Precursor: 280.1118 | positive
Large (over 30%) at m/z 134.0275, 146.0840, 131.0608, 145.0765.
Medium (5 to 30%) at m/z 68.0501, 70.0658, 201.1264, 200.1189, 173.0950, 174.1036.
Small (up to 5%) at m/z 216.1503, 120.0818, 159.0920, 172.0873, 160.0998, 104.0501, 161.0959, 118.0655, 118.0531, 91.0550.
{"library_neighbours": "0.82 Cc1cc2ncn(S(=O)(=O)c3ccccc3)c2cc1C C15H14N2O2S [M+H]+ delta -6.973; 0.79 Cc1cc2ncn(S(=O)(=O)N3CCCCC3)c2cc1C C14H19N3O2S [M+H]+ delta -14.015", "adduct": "[M+H]+", "neutral_mass": "279.1041", "formula": "C13H17N3O2S", "fragments": "146.0840 C9H10N2+, 145.0765 C9H9N2+, 134.0275 C4H8NO2S+, 131.0608 C8H7N2+, 70.0658 C4H8N+, 68.0501 C4H6N+", "smiles": "Cc1cc2ncn(S(=O)(=O)N3CCCC3)c2cc1C", "instrument": "Bruker timsTOF Pro 2", "collision_energy": "40 eV", "ccs": "161.9"}
